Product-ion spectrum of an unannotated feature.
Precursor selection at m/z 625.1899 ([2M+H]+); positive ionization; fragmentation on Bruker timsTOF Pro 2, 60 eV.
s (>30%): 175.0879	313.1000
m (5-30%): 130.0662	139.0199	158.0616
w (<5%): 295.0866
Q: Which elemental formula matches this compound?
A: C17H13FN2O3
Q: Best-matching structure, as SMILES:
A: O=C(NCc1cc(=O)[nH]c2ccccc12)c1c(O)cccc1F
